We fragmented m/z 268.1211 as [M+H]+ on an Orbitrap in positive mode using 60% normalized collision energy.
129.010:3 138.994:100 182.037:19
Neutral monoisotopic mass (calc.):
267.1138
What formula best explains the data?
C13H18ClN3O
Main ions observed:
182.037 C9H9ClNO+; 138.994 C7H4ClO+
Q: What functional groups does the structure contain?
amide; secondary amine; tertiary amine; benzene ring; piperazine; aryl chloride
Which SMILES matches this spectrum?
N(CCN1CCNCC1)C(=O)c1ccccc1Cl
